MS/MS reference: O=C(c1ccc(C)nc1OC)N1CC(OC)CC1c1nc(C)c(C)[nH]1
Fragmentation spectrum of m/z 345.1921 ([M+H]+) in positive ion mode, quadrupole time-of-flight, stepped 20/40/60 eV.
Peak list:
Strong [> 30 %]: m/z 147.092
Medium [5–30 %]: m/z 92.050 150.055 345.192
Weak [≤ 5 %]: m/z 120.045 132.068 313.166
Ion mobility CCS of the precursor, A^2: 185.7
